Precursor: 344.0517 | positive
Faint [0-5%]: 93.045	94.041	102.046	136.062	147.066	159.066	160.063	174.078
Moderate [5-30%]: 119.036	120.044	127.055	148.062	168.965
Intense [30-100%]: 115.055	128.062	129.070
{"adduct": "[M+H]+", "neutral_mass": "343.0433", "formula": "C15H14BrN5", "fragments": "168.965 C7H6Br+, 148.062 C6H6N5+, 129.070 C10H9+, 128.062 C10H8+, 127.055 C10H7+, 120.044 C5H4N4+, 119.036 C5H3N4+, 115.055 C9H7+", "groups": "benzene ring, pyrrolidine, pyrazole, pyrimidine, aryl bromide", "smiles": "Brc1ccccc1C1CCCN1c1ncnc2[nH]ncc12", "instrument": "Bruker timsTOF Pro 2", "collision_energy": "60 eV", "ccs": "167.1"}
